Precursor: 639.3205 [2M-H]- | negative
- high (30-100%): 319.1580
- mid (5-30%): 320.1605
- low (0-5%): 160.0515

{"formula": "C19H20N4O", "fragments": "319.1580 C19H19N4O-, 160.0515 C8H6N3O-", "smiles": "c1cccc(N2CCC(CNc3nc4ccccc4c(=O)[nH]3)C2)c1", "name": "2-{[(1-phenylpyrrolidin-3-yl)methyl]amino}-3,4-dihydroquinazolin-4-one", "instrument": "Bruker timsTOF Pro 2", "collision_energy": "stepped 20/40/60 eV", "ccs": "259.6"}
